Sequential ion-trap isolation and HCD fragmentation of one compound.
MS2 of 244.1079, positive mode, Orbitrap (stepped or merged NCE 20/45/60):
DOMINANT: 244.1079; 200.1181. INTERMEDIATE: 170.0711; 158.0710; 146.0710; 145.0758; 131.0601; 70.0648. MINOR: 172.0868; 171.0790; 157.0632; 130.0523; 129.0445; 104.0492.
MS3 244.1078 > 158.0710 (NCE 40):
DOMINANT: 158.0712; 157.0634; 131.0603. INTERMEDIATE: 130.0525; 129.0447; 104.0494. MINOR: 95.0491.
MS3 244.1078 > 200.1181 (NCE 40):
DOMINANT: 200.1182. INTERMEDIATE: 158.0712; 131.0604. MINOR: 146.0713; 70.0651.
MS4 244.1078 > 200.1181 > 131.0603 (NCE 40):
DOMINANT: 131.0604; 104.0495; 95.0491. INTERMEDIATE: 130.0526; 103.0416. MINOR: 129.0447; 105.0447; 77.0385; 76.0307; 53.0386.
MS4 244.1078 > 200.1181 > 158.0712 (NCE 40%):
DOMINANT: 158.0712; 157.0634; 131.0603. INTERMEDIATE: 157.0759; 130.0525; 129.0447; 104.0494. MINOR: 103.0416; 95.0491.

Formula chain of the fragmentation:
C13H14N3O2+ -(C4H6O2)-> C9H8N3+
C13H14N3O2+ -(CO2)-> C12H14N3+ -(C4H7N)-> C8H7N2+
C13H14N3O2+ -(CO2)-> C12H14N3+ -(C3H6)-> C9H8N3+
ADDUCT	[M+H]+
FORMULA	C13H13N3O2
SMILES	N1(c2ncnc3ccccc23)CCCC1C(=O)O
